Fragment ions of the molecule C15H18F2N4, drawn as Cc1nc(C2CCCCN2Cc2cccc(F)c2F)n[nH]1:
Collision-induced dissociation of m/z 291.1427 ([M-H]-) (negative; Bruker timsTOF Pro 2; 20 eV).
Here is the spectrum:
large (over 30%): m/z 251.131 [C15H15N4-]
medium (5 to 30%): m/z 291.144 [C15H17F2N4-] 271.137 [C15H16FN4-] 230.110 [C13H13FN3-] 211.111
small (up to 5%): m/z 223.100 [C13H11N4-] 210.101
